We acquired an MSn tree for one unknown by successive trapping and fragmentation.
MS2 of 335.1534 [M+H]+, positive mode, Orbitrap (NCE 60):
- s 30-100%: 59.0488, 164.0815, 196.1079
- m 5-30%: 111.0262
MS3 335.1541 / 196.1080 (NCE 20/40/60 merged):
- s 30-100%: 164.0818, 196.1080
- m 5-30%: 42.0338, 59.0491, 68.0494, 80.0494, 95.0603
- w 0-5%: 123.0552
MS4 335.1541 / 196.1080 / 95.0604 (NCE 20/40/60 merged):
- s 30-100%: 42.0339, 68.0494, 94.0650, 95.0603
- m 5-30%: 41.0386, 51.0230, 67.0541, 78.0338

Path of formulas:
C16H23N4O2S+, minus C7H9NS gives C9H14N3O2+, minus C4H7NO2 gives C5H7N2+
{"formula": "C16H22N4O2S", "smiles": "COCCn1nc(C)c(NC(=O)N2CCc3sccc3C2)c1C"}
